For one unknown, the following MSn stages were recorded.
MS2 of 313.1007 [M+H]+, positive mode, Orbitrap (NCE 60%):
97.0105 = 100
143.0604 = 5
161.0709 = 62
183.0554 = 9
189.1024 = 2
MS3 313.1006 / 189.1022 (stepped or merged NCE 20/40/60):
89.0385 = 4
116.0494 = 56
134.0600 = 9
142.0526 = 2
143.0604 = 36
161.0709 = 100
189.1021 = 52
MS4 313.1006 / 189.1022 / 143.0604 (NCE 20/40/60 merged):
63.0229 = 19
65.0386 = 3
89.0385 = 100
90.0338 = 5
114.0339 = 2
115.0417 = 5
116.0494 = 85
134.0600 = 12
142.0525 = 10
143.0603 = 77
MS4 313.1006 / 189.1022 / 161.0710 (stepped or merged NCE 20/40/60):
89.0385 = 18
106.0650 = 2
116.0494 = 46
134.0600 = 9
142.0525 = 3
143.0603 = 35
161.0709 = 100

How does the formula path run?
C17H17N2O2S+, minus C6H4OS gives C11H13N2O+, minus C2H6O gives C9H7N2+
C17H17N2O2S+, minus C6H4OS gives C11H13N2O+, minus C2H4 gives C9H9N2O+
formula	C17H16N2O2S
smiles	C(C)Oc1ccc2cccc(NC(=O)Cc3cccs3)c2n1
